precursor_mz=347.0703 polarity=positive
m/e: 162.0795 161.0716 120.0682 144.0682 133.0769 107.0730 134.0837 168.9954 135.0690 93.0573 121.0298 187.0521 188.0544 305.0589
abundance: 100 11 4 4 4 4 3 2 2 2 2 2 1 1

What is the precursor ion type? [M+H]+. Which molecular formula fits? C16H14N2O5S. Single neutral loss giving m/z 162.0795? C7H5O4S. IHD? 11. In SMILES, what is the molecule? c1cc2c(cc1NS(=O)(=O)c1ccc(C(=O)O)cc1)CCC(=O)N2. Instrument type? Bruker timsTOF Pro 2. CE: 40 eV. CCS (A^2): 189.3.
